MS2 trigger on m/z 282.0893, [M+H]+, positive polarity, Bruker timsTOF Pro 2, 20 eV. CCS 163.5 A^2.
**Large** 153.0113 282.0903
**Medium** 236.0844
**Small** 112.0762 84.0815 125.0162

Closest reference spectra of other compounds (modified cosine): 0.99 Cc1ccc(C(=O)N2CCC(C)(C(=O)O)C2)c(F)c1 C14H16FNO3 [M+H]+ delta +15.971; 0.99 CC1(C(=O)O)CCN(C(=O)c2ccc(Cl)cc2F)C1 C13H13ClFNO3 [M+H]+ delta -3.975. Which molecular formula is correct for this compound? C14H16ClNO3. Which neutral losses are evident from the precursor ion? CH2O2 (formic acid (or H2O + CO)) to 236.0844. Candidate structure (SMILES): Cc1ccc(C(=O)N2CCC(C)(C(=O)O)C2)cc1Cl.
